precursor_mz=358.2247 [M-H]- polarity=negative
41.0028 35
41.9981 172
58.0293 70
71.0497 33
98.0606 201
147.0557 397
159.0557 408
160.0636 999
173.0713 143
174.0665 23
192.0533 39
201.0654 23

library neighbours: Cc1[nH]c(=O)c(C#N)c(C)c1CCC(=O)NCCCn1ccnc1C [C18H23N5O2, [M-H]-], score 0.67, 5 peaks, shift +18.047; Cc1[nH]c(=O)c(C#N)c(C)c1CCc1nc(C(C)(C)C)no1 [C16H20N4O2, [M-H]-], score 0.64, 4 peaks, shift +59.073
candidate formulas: C19H29N5O2 (-0.4 ppm), C10H31FN9O2P (-0.7 ppm), C19H37NOS2 (+0.9 ppm), C14H30ClN9 (+2.0 ppm), C14H32F3N5S (-3.0 ppm); 10 CHNOPSFCl formulas within 5 ppm
formula: C19H29N5O2
fragments: 173.0713 C10H9N2O-, 159.0557 C9H7N2O-, 147.0557 C8H7N2O-, 98.0606 C5H8NO-, 71.0497 C4H7O-, 58.0293 C2H4NO-, 41.9981 CNO-, 41.0028 C2HO-
groups: amide, tertiary amine, nitrile, pyridine, piperazine
smiles: Cc1[nH]c(=O)c(C#N)c(C)c1CCC(=O)NCC(C)N1CCN(C)CC1
instrument: Orbitrap ID-X
collision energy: NCE 60
